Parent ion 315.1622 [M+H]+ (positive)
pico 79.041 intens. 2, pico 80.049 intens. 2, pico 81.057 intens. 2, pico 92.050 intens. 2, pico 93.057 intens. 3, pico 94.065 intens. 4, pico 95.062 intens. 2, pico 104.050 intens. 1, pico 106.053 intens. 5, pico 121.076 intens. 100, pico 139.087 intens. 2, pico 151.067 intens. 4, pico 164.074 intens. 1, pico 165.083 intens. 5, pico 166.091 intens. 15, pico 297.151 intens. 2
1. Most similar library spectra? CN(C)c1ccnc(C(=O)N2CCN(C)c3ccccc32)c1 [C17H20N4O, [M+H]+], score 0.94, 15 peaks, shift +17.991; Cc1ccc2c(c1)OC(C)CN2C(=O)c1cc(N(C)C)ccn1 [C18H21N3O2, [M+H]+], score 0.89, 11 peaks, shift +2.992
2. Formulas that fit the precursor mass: C19H23ClN2 (-0.2 ppm), C17H19FN4O (+2.0 ppm), C9H26N6O2S2 (-3.0 ppm), C10H16F2N10 (+6.9 ppm), C12H28ClN2O3P (+7.4 ppm); 35 CHNOPSFCl formulas within 10 ppm
3. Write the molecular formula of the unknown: C17H19FN4O
4. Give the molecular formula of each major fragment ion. 166.091 C9H11FN2+; 165.083 C9H10FN2+; 151.067 C8H8FN2+; 121.076 C7H9N2+; 106.053 C6H6N2+
5. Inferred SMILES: CN(C)c1ccnc(C(=O)N2CCN(C)c3ccc(F)cc32)c1
6. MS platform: Bruker timsTOF Pro 2
7. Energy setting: 40 eV
8. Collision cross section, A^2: 168.8
